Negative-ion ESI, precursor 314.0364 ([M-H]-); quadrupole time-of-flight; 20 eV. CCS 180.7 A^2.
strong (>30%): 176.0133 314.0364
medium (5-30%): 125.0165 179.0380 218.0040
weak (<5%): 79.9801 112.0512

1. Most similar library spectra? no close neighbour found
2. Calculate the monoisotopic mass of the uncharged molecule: 315.0444
3. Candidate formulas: C12H14ClN3O3S (-2.4 ppm), C11H11F5NO2P (-3.4 ppm), C10H13N5O3S2 (-7.3 ppm); 69 CHNOPSFCl formulas within 10 ppm
4. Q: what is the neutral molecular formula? C12H14ClN3O3S
5. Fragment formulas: 218.0040 C8H9ClNO2S-; 176.0133 C4H6N3O3S-; 125.0165 C7H6Cl-
6. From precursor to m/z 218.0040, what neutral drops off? C4H4N2O
7. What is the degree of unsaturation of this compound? 7
8. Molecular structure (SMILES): c1(C)onc(N)c1S(=O)(=O)NCCc1cccc(Cl)c1
9. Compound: 3-amino-N-[2-(3-chlorophenyl)ethyl]-5-methyl-1,2-oxazole-4-sulfonamide
